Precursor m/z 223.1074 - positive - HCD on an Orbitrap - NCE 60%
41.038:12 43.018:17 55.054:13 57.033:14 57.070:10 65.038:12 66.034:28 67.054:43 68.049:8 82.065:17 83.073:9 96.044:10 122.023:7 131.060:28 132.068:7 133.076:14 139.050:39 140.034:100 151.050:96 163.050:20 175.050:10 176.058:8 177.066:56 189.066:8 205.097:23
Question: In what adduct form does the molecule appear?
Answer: [M+H]+
Question: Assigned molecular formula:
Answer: C11H14N2O3
Question: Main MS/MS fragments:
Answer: 177.066 C9H9N2O2+; 151.050 C7H7N2O2+; 67.054 C5H7+
Question: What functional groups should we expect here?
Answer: carboxylic acid, alcohol, pyridine, pyrrolidine
Question: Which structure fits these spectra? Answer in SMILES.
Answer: O=C(O)c1ccnc(N2CCCC2CO)c1
